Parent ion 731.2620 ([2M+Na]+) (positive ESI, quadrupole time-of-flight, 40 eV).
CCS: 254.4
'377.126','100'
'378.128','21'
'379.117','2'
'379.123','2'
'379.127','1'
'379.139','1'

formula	C15H22N4O4S
precursor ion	C30H44N8NaO8S2+
